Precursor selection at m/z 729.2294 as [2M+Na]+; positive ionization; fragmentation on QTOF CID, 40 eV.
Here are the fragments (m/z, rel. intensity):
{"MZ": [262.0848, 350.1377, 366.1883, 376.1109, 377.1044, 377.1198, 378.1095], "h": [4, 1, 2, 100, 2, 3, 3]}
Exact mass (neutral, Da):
353.1198
Best-fit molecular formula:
C19H19N3O2S
